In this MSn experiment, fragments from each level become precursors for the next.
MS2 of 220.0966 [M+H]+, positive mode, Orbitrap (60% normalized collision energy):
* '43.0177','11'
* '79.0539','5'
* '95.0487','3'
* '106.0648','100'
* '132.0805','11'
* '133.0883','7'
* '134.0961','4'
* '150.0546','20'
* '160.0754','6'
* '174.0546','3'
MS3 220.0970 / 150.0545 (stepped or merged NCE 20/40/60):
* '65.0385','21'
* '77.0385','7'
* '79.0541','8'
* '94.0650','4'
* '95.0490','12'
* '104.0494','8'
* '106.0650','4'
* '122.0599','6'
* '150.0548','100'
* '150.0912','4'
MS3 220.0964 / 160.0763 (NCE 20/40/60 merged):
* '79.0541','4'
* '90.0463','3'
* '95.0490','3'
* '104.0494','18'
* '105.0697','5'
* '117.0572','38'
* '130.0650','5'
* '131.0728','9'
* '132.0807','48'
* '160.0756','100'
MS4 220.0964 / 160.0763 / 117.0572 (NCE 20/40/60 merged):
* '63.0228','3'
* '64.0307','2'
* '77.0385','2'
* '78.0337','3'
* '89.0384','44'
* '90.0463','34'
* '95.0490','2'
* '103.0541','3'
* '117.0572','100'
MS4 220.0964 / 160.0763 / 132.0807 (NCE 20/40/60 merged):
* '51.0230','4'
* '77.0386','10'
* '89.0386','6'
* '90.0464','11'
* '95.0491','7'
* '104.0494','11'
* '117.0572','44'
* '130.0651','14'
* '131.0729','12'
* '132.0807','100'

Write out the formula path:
C12H14NO3+, minus C4H6O gives C8H8NO2+
C12H14NO3+, minus C2H4O2 gives C10H10NO+, minus C2H3O gives C8H7N+
C12H14NO3+, minus C2H4O2 gives C10H10NO+, minus CO gives C9H10N+
{"formula": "C12H13NO3", "smiles": "C(C)(=O)N1CCCc2cc(C(=O)O)ccc21", "name": "1-acetyl-1,2,3,4-tetrahydroquinoline-6-carboxylic acid"}
